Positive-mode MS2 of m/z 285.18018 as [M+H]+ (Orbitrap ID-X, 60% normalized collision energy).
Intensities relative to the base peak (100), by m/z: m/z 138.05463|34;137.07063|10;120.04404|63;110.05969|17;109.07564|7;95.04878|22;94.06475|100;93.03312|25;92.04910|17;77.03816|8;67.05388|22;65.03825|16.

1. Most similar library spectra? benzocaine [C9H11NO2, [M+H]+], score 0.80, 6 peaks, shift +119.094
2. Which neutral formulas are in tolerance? C9H25ClN6O2 (+0.5 ppm), C8H25N6O3P (+1.2 ppm), C14H24N2O4 (-2.5 ppm), C14H27ClF2O (+3.7 ppm), C13H27F2O2P (+4.3 ppm); 7 CHNOPSFCl formulas within 5 ppm
3. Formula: C14H24N2O4
4. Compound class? Amino acids, peptides, and analogues
5. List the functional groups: carboxylic acid, amide, primary amine
6. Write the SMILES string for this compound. CCC(CC)OC1C=C(C(=O)O)CC(N)C1NC(C)=O
7. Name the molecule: Oseltamivir acid
